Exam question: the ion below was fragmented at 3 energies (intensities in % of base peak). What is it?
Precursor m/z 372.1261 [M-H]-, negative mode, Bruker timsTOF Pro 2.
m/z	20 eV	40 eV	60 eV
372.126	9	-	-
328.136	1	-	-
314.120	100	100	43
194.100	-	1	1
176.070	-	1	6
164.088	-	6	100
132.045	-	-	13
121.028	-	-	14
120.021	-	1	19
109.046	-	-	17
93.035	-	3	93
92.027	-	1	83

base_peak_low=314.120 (C18H17FNO3-); base_peak_high=164.088 (C10H11FN-)
{"formula": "C20H20FNO5", "smiles": "Cc1cc(C2CN(C(=O)c3ccc(OCC(=O)O)cc3)CCO2)ccc1F"}
